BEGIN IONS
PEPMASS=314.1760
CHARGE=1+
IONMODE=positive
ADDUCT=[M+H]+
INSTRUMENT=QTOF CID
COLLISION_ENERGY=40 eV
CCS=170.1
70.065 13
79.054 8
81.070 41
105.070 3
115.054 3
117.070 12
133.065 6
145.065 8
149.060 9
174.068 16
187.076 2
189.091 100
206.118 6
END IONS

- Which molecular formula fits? C19H23NO3
- Identify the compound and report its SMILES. O=C(C1CC=CCC1)N1CCCC1c1cccc2c1OCCO2
